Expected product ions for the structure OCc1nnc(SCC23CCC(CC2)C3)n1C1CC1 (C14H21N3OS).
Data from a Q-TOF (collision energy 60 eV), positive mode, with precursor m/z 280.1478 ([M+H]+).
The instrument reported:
67.055[34] [C5H7+]|77.039[31]
79.055[82] [C6H7+]|81.070[100] [C6H9+]
83.991[13]|91.055[24]
95.061[14]|105.070[9]
107.087[12] [C8H11+]|109.102[43] [C8H13+]
114.013[19] [C3H4N3S+]|154.044[17] [C6H8N3S+]
